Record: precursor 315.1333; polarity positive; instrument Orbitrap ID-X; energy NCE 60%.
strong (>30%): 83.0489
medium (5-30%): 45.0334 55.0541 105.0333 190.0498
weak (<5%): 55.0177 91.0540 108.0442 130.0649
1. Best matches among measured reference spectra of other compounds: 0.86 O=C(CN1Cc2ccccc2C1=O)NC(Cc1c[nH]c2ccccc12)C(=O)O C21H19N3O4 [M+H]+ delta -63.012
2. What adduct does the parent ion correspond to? [M+H]+
3. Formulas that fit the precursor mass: C12H19ClN6O2 (+0.7 ppm), C17H18N2O4 (-2.0 ppm), C8H20FN6O4P (-2.4 ppm), C12H21F3N2O2S (-5.0 ppm); 24 CHNOPSFCl formulas within 5 ppm
4. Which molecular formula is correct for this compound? C17H18N2O4
5. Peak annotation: 190.0498 C10H8NO3+; 83.0489 C5H7O+; 55.0541 C4H7+; 45.0334 C2H5O+
6. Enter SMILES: O=C(c1cc(-c2ccccc2)on1)N1CCC2(CC1)OCCO2
